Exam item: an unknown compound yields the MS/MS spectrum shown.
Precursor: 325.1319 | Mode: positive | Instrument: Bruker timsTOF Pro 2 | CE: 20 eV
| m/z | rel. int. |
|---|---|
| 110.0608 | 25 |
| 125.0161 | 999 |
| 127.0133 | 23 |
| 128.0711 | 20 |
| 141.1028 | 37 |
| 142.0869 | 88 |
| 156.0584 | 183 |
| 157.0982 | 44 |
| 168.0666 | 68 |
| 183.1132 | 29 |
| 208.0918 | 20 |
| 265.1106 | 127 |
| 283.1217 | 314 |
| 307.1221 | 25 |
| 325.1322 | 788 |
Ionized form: [M+H]+. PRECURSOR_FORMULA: C16H22ClN2O3+. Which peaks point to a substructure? 125.0161 = chlorobenzyl. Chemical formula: C16H21ClN2O3. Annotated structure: CC(=O)N1CCCC(O)(C(=O)N(C)Cc2ccccc2Cl)C1.
